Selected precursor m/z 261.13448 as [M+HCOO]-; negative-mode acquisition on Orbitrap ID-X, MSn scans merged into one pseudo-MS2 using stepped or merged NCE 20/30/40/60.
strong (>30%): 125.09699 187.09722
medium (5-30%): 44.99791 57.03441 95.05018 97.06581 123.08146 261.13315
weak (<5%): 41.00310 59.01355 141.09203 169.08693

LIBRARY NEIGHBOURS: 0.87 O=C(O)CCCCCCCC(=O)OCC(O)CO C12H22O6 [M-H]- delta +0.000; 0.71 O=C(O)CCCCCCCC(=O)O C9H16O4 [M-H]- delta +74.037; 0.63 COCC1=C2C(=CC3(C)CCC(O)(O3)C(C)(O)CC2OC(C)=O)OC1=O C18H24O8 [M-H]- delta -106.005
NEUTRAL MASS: 216.1362
FORMULA: C11H20O4
CLASS: Fatty alcohols
SMILES: CCCCCC(O)C1CC(CO)OC1=O
